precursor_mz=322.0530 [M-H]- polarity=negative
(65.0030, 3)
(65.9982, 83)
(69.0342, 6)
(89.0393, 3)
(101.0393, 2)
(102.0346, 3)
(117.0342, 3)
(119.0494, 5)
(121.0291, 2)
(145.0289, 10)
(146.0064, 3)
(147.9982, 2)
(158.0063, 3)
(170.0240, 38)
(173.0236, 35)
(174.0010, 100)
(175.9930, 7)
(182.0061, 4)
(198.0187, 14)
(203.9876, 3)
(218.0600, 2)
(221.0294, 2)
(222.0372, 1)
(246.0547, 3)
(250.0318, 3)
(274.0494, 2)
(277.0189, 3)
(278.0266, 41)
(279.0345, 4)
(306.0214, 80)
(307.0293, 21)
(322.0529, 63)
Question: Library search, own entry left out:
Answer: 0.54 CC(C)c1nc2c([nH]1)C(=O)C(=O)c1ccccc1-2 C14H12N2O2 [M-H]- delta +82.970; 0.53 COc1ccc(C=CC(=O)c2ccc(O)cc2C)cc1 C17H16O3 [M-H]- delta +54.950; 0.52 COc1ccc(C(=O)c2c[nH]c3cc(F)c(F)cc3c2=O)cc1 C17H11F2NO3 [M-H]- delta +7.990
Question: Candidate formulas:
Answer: C10H14F5NO3S (-3.6 ppm), C9H20F2NO3PS2 (+3.9 ppm), C18H13NO3S (-4.1 ppm); 40 CHNOPSFCl formulas within 5 ppm
Question: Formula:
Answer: C18H13NO3S
Question: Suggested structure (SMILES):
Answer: CCc1cc2c(=O)c(-c3nc4ccccc4s3)coc2cc1O
Question: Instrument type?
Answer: Orbitrap ID-X, MSn scans merged into one pseudo-MS2
Question: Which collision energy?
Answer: stepped or merged NCE 20/40/60
